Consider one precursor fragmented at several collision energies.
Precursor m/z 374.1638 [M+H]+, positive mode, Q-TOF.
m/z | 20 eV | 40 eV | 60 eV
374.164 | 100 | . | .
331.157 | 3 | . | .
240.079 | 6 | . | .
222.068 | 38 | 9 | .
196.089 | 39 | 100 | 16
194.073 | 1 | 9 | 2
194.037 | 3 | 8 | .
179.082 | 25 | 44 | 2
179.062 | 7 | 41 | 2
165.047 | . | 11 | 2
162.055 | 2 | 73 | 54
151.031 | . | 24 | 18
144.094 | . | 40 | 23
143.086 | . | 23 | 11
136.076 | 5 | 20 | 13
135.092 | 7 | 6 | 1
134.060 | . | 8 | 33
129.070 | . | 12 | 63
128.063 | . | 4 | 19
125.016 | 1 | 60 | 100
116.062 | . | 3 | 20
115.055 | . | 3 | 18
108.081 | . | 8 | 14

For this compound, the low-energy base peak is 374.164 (C20H25ClN3O2+) and the high-energy base peak is 125.016 (C7H6Cl+).
fragments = 222.068 C12H13ClNO+; 196.089 C11H15ClN+; 179.082 C9H11N2O2+; 179.062 C11H12Cl+; 165.047 C10H10Cl+; 162.055 C9H8NO2+; 151.031 C9H8Cl+; 144.094 C11H12+
formula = C20H24ClN3O2
smiles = O=C(N)c1c(C)[nH]c(C(=O)N2CCC(c3ccc(Cl)cc3)CC2)c1CC
